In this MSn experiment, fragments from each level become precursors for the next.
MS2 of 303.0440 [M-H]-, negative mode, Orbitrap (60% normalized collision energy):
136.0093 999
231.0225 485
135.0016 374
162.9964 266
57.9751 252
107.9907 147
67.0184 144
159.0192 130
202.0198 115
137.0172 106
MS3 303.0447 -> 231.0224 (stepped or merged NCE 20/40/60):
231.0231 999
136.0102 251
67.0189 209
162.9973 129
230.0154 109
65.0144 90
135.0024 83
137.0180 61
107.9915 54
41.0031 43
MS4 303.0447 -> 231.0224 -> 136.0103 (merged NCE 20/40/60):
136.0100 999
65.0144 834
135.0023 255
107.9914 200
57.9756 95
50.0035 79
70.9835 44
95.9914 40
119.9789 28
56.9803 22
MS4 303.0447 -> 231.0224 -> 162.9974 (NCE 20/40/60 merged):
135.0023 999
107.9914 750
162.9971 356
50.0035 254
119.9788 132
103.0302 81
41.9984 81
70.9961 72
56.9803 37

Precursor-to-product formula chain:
C14H11N2O4S- -(C3H4O2)-> C11H7N2O2S- -(C5H3O2)-> C6H4N2S-
C14H11N2O4S- -(C3H4O2)-> C11H7N2O2S- -(C4H4O)-> C7H3N2OS-
Neutral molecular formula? C14H12N2O4S
2D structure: CCOC(=O)c1sc(NC(=O)c2ccco2)c(C#N)c1C
